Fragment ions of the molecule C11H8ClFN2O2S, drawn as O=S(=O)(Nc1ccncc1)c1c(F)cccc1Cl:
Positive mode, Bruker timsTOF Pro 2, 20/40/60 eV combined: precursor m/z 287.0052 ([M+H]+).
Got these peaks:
**MAJOR (above 30% of base peak)** 287.0057 [C11H9ClFN2O2S+]; 94.0527 [C5H6N2+]; 67.0418
**MODERATE (5-30%)** 93.0450 [C5H5N2+]
**MINOR (below 5%)** 157.0069 [C5H5N2O2S+]; 96.0446
CCS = 157.6
